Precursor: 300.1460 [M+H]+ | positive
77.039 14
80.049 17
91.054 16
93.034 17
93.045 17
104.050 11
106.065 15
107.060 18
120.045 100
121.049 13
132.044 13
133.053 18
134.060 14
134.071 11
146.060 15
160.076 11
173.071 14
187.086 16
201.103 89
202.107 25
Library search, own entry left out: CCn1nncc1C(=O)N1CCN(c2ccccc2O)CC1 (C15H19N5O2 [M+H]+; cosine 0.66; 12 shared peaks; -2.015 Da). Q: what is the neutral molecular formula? C15H17N5O2. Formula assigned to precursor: C15H18N5O2+. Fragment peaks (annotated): 133.053 C6H5N4+, 120.045 C7H6NO+, 106.065 C7H8N+, 93.034 C6H5O+, 80.049 C5H6N+. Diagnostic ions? 77.039 = phenyl. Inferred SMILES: NC(=O)c1cncc(N2CCN(c3ccccc3O)CC2)n1. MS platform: Bruker timsTOF Pro 2. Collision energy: 60 eV. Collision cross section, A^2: 165.9.
